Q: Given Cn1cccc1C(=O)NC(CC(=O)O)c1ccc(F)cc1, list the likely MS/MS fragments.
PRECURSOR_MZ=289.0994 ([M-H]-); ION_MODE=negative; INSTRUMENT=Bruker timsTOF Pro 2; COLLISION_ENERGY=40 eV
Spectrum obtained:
123.057 100
80.051 16 C5H6N-
121.046 7 C8H6F-
Ion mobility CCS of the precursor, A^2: 170.2
